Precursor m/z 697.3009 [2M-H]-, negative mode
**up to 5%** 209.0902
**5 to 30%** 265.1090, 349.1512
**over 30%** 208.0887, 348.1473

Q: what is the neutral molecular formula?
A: C19H19N5O2
Q: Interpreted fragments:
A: 348.1473 C19H18N5O2-; 265.1090 C15H13N4O-; 208.0887 C13H10N3-
Q: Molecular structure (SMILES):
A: O=C(CNC(=O)NC1CC1)Nc1cccc(-c2nc3ccccc3[nH]2)c1
Q: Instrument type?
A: Bruker timsTOF Pro 2
Q: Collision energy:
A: 20 eV
Q: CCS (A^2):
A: 258.6
